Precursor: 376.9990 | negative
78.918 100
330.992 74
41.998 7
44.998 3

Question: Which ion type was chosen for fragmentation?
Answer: [M+HCOO]-
Question: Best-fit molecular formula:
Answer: C11H13BrN2O5
Question: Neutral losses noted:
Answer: CH2O2 (formic acid from the adduct) to 330.992
Question: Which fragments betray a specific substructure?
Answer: 41.998 = cyanate
Question: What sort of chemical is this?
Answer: Pyrimidine 2-deoxyribonucleosides
Question: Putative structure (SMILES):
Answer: O=c1[nH]c(=O)n(C2CC(O)C(CO)O2)cc1C=CBr
Question: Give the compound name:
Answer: Brivudine
Question: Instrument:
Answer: Orbitrap ID-X
Question: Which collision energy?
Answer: merged NCE 15/20/60
